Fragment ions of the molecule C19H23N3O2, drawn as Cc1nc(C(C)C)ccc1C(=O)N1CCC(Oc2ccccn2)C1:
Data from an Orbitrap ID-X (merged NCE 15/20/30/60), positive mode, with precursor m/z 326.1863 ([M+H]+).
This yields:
S, >30%: 326.187 [C19H24N3O2+] / 162.091 [C10H12NO+] / 134.096 [C9H12N+] / 107.085
M, 5-30%: 231.149 [C14H19N2O+] / 119.073 [C8H9N+] / 96.044 [C5H6NO+] / 91.054
